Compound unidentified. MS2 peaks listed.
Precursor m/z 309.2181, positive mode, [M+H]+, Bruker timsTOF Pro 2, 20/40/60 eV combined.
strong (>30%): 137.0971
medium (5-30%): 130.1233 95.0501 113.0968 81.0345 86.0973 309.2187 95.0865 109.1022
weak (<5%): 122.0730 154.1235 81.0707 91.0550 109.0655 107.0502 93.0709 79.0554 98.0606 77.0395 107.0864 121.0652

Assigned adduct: [M+H]+. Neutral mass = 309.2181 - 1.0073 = 308.2108 Da.
Filtering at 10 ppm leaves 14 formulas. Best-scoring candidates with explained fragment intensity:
C17H28N2O3 +2.7 ppm, 91%
C11H29N6O2P +6.0 ppm, 53%
C10H25FN8O2 +7.7 ppm, 34%
C12H26F2N6O -9.1 ppm, 34%
Final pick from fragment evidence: C17H28N2O3, at +2.7 ppm, RDBE 5.
Proposed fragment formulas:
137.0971 C9H13O+, loss of C8H16N2O2
130.1233 C7H16NO+, loss of C10H13NO2
113.0968 C7H13O+, loss of C10H16N2O2
95.0501 C6H7O+, loss of C11H22N2O2
81.0345 C5H5O+, loss of C12H24N2O2
This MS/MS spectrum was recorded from CC(NC(=O)NC(c1ccco1)C(C)(C)C)C1CCOCC1, which has the formula C17H28N2O3.
